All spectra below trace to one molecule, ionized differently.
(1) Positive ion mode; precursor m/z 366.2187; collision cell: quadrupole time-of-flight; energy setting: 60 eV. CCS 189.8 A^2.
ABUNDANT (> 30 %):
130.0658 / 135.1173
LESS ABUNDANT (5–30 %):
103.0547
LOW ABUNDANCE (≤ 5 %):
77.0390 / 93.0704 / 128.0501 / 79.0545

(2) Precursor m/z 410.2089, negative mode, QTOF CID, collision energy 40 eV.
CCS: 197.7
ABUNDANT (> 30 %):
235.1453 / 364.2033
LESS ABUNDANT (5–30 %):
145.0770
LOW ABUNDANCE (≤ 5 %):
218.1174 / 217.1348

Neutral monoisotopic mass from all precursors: 365.2114 from 366.2187 as [M+H]+; 365.2107 from 410.2089 as [M+HCOO]-.
MolecularFormula: C22H27N3O2
Fragment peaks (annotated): from the [M+HCOO]- precursor, 364.2033 C22H26N3O2-; 235.1453 C13H19N2O2-; 145.0770 C9H9N2-
Propose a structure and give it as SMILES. c12ccccc1[nH]c(CNC(=O)CNC(=O)C13CC4CC(CC(C4)C1)C3)c2
